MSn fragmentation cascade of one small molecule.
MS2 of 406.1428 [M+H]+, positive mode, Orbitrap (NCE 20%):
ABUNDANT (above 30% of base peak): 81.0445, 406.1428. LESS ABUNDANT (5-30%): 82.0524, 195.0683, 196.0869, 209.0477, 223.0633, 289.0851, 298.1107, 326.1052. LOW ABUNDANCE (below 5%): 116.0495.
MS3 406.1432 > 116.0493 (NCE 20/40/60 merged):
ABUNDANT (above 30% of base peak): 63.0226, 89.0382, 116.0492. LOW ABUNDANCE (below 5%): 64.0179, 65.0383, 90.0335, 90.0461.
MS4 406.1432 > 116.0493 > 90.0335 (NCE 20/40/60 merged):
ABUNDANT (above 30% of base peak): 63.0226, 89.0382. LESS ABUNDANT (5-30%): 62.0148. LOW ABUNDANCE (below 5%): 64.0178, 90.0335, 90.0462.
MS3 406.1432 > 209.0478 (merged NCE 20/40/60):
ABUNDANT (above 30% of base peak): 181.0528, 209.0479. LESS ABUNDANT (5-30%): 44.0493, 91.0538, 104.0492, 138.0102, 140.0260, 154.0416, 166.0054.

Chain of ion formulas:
C22H21ClN5O+ -(C14H15ClN4O)-> C8H6N+ -(C2H2)-> C6H4N+
C22H21ClN5O+ -(C12H11N3)-> C10H10ClN2O+
Formula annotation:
C22H20ClN5O
Give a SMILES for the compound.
N#Cc1ccc(Cn2cncc2CN2CCN(c3cccc(Cl)c3)C(=O)C2)cc1
